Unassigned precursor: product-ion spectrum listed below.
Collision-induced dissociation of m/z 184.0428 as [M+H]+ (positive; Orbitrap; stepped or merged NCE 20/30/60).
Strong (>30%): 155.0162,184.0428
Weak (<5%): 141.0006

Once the [M+H]+ adduct is accounted for, M = 184.0428 - 1.0073 = 183.0355 Da.
Accurate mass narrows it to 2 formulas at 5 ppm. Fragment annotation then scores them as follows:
C8H9NO2S +0.7 ppm, 100%
C6H3F2N5 -0.7 ppm, 88%
The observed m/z 141.0006 matches C6H5O2S+, which is contained in C8H9NO2S and absent from C6H3F2N5.
C8H9NO2S explains the most fragment signal, so it is taken as the formula (+0.7 ppm, 5 rings plus double bonds).
Interpreting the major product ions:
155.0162 C7H7O2S+, loss of CH3N
141.0006 C6H5O2S+, loss of C2H5N
Which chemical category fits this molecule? Thienopyridines
Result: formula C8H9NO2S, SMILES s1c(C(=O)O)cc2c1CCNC2
